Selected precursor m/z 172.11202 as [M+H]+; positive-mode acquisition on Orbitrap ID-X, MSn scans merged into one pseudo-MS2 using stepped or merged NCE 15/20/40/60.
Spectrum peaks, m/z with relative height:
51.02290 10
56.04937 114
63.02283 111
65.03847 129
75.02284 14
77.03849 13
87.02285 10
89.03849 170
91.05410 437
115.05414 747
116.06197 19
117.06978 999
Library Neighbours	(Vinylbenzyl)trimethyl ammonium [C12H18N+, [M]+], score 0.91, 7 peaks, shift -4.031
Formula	C12H13N
Precursor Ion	C12H14N+
Class	Indanes
Smiles	C#CCNC1CCc2ccccc21
Name	rasagiline
